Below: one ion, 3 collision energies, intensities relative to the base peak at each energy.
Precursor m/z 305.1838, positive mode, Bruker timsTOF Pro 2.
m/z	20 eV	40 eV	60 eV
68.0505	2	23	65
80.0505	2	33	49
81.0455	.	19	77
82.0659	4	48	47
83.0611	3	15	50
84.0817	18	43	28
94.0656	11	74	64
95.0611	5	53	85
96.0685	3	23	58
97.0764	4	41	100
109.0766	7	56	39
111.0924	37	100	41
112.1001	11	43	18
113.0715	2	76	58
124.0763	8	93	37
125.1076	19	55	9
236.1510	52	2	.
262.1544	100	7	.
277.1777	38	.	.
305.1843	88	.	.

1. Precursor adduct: [M+H]+
2. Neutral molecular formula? C13H20N8O
3. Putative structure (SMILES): CN(C)C1CN(C(=O)CCn2ccnn2)CC1n1ccnn1
